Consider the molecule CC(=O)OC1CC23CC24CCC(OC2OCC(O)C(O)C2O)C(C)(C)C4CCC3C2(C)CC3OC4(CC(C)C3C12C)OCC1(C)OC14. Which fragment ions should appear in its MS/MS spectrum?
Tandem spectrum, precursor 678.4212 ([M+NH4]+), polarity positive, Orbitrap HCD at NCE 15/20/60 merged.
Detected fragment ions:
intense, above 30% of base peak: [451.3212; 469.3313; 433.3108; 73.0282]
moderate, 5-30%: [119.0853; 95.0852; 105.0696; 107.0851; 133.1011; 121.1009; 93.0696; 131.0852]
